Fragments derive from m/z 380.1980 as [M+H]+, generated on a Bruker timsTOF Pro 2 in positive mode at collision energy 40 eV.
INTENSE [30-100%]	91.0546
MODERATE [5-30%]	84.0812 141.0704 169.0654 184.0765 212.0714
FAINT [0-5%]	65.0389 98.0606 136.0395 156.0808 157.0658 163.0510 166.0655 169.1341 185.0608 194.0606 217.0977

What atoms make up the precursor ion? C22H26N3O3+
Assign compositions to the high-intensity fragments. 212.0714 C13H10NO2+; 184.0765 C12H10NO+; 169.0654 C12H9O+; 91.0546 C7H7+; 84.0812 C5H10N+
Anyone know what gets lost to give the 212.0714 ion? C9H16N2O
Composition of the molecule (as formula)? C22H25N3O3
Structural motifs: amide, lactam, benzene ring, pyridine, piperidine
Enter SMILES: O=C(c1ccnc(OCc2ccccc2)c1)N1CCCC(N2CCCC2=O)C1
Molecule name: 1-{1-[2-(benzyloxy)pyridine-4-carbonyl]piperidin-3-yl}pyrrolidin-2-one
